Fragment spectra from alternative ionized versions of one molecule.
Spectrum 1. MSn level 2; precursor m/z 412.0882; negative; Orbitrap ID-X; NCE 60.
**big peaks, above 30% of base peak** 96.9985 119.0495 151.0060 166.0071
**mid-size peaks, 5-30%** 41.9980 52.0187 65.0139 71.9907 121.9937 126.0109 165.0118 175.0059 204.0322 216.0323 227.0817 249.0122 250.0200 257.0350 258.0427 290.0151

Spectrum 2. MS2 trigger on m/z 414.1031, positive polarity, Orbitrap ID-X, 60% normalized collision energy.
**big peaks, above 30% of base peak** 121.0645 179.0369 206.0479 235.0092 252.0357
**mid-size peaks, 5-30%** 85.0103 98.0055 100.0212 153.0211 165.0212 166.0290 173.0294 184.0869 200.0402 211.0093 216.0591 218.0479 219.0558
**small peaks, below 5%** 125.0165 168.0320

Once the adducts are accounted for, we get 413.0955 from 412.0882 as [M-H]-; 413.0958 from 414.1031 as [M+H]+.
Elemental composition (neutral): C21H20ClN3O2S
Main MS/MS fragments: from the [M-H]- precursor, 250.0200 C11H9ClN3S-; 227.0817 C13H11N2O2-; 175.0059 C9H4ClN2-; 121.9937 C5H2N2S-; 119.0495 C8H7O-
Predicted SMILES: C1SCc2nn(-c3ccc(Cl)cc3)c(NC(=O)CCc3ccc(OC)cc3)c21
